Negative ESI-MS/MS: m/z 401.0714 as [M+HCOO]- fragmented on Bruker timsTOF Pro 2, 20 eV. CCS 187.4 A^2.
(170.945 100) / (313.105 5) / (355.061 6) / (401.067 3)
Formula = C15H21BrN2O3
Fragments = 170.945 C6H4BrO-
Smiles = O=C(NCC(O)COc1ccccc1Br)C1CCNCC1
